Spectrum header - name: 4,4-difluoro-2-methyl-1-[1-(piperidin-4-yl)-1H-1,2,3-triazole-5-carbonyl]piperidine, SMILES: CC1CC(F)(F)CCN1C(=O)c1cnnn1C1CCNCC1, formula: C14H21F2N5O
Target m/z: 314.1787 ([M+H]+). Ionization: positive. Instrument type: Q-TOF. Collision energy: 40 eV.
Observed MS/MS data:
79.0541   4 <C6H7+>
82.0652   5 <C5H8N+>
84.0811   100 <C5H10N+>
94.0657   2
96.0191   5 <C3H2N3O+>
99.0604   11 <C6H8F+>
123.0558   4
134.0777   3 <C6H10F2N+>
136.0933   5 <C6H12F2N+>
142.0669   10 <C7H9FNO+>
151.0875   5
162.0729   4 <C7H10F2NO+>
231.1047   4 <C9H13F2N4O+>
